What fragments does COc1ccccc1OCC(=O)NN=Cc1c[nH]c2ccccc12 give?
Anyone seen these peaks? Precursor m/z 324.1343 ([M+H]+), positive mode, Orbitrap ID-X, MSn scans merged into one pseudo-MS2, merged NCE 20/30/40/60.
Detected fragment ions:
| m/z | rel. int. | ion |
|---|---|---|
| 324.134 | 100 | C18H18N3O3+ |
| 172.087 | 100 | C10H10N3+ |
| 143.060 | 95 | C9H7N2+ |
| 144.068 | 64 | C9H8N2+ |
| 89.038 | 54 | C7H5+ |
| 116.049 | 54 | C8H6N+ |
| 170.060 | 48 |  |
| 115.054 | 47 |  |
| 130.065 | 23 | C9H8N+ |
| 200.082 | 22 | C11H10N3O+ |
| 122.036 | 18 |  |
| 142.052 | 17 | C9H6N2+ |
